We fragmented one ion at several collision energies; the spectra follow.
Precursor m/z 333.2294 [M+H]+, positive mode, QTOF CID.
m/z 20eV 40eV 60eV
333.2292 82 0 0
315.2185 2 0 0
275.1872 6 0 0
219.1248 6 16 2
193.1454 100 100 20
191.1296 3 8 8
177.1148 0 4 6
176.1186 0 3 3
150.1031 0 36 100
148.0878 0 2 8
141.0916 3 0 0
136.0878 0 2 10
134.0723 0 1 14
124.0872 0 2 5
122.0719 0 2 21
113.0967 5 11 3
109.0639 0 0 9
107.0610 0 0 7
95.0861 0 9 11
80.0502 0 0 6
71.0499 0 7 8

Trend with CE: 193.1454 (C10H17N4+) dominant early, 150.1031 (C8H12N3+) dominant late.
Top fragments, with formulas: 219.1248 C11H15N4O+; 193.1454 C10H17N4+; 150.1031 C8H12N3+; 134.0723 C7H8N3+; 122.0719 C6H8N3+; 113.0967 C7H13O+; 95.0861 C7H11+
So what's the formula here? C18H28N4O2
2D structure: CCC1OCCCC1C(=O)N1CCN(c2cc(C3CC3)n[nH]2)CC1
